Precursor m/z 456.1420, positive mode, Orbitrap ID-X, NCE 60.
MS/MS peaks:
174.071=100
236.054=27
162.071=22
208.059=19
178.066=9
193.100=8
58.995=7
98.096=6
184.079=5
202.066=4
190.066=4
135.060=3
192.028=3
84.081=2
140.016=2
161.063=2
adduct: [M+H]+
neutral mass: 455.1349
precursor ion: C20H27FN3O4S2+
fragments: 236.054 C12H11FNOS+; 208.059 C11H11FNS+; 178.066 C10H9FNO+; 174.071 C11H9FN+; 162.071 C10H9FN+
formula: C20H26FN3O4S2
rdbe: 9
groups: amide, lactam, sulfonamide, thioether, benzene ring, piperidine, aryl fluoride
smiles: CS(=O)(=O)NCC1CCCCN1C(=O)C1CSC2(c3ccc(F)cc3)CCC(=O)N12
